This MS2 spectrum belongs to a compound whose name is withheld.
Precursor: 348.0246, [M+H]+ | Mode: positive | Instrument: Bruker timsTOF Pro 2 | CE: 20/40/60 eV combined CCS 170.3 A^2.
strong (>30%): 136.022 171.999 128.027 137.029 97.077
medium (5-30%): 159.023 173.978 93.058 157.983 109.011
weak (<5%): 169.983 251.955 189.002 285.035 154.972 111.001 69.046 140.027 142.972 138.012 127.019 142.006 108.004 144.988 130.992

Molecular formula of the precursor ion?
C12H15ClN3O3S2+
The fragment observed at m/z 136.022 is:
C7H6NS+
Formula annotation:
C12H14ClN3O3S2
Equivalents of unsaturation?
7
Which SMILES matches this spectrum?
CCn1cc(S(=O)(=O)Nc2cccc(Cl)c2S(C)=O)cn1
